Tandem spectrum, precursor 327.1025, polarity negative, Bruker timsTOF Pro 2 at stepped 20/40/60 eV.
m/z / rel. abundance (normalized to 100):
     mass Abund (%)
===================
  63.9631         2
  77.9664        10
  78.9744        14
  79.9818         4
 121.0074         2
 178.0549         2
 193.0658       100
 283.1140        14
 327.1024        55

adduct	[M-H]-
neutral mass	328.1093
precursor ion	C14H19N2O5S-
fragments	283.1140 C13H19N2O3S-; 79.9818 H2NO2S-; 78.9744 HNO2S-; 77.9664 NO2S-
neutral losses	CO2 (carbon dioxide) to 283.1140
formula	C14H20N2O5S
rdbe	6
groups	carboxylic acid; sulfonamide; benzene ring; morpholine
smiles	CC1(C)CN(S(=O)(=O)NCc2ccc(C(=O)O)cc2)CCO1
